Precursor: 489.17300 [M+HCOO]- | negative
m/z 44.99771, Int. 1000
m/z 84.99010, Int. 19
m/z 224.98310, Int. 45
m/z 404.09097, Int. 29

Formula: C21H25FN6O2S
Smiles: C1(N(C)S(=O)(=O)c2c(C)nn(CC)c2C)CN(c2ccc(-c3ccc(F)cc3)nn2)C1
Instrument: Orbitrap ID-X
Collision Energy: stepped or merged NCE 15/20/60
